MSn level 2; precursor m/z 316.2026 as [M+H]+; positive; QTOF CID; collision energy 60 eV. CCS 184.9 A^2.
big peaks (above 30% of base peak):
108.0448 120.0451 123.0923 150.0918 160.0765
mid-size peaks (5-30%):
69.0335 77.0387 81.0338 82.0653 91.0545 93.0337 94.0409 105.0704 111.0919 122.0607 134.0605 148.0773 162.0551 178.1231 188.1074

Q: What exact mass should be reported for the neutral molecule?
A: 315.1947
Q: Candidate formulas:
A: C18H25N3O2 (+2.1 ppm), C13H26ClN7 (+4.8 ppm), C13H25F4N3O (+6.2 ppm); 18 CHNOPSFCl formulas within 10 ppm
Q: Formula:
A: C18H25N3O2
Q: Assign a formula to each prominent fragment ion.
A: 160.0765 C10H10NO+; 150.0918 C9H12NO+; 123.0923 C7H11N2+; 120.0451 C7H6NO+; 108.0448 C6H6NO+
Q: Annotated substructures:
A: amide; benzene ring; pyrazole
Q: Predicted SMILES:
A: CCOc1ccc(NC(=O)C(C)Cn2nc(C)c(C)c2C)cc1
